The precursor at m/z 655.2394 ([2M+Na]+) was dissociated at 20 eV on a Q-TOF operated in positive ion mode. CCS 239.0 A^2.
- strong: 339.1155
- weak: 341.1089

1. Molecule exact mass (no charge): 316.1257
2. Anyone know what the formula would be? C14H21FN2O3S
